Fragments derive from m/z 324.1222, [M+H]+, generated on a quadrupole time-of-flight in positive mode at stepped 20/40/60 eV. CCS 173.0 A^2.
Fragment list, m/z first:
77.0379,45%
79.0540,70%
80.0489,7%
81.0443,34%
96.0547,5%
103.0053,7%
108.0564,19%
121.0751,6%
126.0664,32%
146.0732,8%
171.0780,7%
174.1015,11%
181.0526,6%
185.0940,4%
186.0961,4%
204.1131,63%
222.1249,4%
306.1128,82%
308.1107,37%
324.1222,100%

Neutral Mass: 323.1149
Precursor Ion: C14H19ClN5O2+
Fragments: 306.1128 C14H17ClN5O+, 204.1131 C11H14N3O+, 79.0540 C6H7+
Neutral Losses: H2O (water) to 306.1128
Formula: C14H18ClN5O2
Rdbe: 8
Groups: alcohol; pyrazole; pyrimidine; aryl chloride
Smiles: OCc1ccnc(NC2CC(Cn3cc(Cl)cn3)CC2O)n1
Name: rac-(1R,2R)-4-[(4-chloro-1H-pyrazol-1-yl)methyl]-2-{[4-(hydroxymethyl)pyrimidin-2-yl]amino}cyclopentan-1-ol
